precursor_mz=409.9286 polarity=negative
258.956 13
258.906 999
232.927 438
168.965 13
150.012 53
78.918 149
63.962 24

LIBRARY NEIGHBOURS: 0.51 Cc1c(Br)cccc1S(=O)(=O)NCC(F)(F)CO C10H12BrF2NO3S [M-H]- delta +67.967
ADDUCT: [M-H]-
FORMULA: C14H10BrN3O3S2
PRECURSOR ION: C14H9BrN3O3S2-
FRAGMENTS: 258.906 C8H4BrO3S-; 232.927 C7H6BrO2S-; 78.918 Br-
SMILES: c1cc(S(=O)(=O)CC(=O)Nc2cccc3nsnc23)ccc1Br
NAME: N-(2,1,3-benzothiadiazol-4-yl)-2-[(4-bromophenyl)sulfonyl]acetamide
INSTRUMENT: Orbitrap ID-X
COLLISION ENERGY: NCE 30
